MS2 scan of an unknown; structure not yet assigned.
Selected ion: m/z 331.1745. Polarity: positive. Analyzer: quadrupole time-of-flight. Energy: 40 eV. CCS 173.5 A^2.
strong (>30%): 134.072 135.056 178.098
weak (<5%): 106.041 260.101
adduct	[M+H]+
neutral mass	330.1667
fragments	260.101 C11H13F3N3O+; 178.098 C9H12N3O+; 135.056 C7H7N2O+
formula	C15H21F3N4O
rdbe	6
groups	amide, tertiary amine, piperazine, pyrazole, trifluoromethyl
smiles	CC1(C)CN(CC(F)(F)F)CCN1C(=O)c1n[nH]c2c1CCC2
